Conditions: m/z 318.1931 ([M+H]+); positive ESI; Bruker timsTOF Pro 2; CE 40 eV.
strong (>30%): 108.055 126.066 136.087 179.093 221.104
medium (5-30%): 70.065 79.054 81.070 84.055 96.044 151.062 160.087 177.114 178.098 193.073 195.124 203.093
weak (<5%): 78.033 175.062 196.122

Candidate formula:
C16H23N5O2
What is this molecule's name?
N-(cyclohex-2-en-1-yl)-3-(3-acetamido-1H-pyrazol-1-yl)pyrrolidine-1-carboxamide
Elucidated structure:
CC(=O)Nc1ccn(C2CCN(C(=O)NC3C=CCCC3)C2)n1
